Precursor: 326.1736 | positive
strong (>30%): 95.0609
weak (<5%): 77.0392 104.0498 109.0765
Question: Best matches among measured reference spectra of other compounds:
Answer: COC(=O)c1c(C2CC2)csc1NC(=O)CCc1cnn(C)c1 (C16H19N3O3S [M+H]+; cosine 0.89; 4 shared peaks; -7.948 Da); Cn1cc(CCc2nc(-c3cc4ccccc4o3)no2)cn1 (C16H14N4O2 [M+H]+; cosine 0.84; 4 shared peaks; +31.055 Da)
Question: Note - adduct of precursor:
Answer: [M+H]+
Question: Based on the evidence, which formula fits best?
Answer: C16H19N7O
Question: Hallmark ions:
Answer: 77.0392 = phenyl
Question: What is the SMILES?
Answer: O=C(C(C)n1nnc(-c2ccccc2)n1)N(C)Cc1nccn1C
Question: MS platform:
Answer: Bruker timsTOF Pro 2
Question: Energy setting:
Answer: 60 eV
Question: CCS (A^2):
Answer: 180.1
